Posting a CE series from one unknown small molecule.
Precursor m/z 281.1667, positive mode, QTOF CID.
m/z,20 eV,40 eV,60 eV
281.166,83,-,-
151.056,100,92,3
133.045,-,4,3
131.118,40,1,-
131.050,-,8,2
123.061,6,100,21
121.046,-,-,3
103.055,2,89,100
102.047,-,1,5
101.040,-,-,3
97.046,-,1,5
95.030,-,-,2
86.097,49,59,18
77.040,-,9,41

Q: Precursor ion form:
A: [M+H]+
Q: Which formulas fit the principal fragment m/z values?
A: 151.056 C9H8FO+; 131.118 C6H15N2O+; 123.061 C8H8F+; 86.097 C5H12N+
Q: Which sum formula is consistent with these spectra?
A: C15H21FN2O2
Q: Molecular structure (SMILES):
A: Fc1cccc2c1OCCC2NC(=O)CN(CC)CC
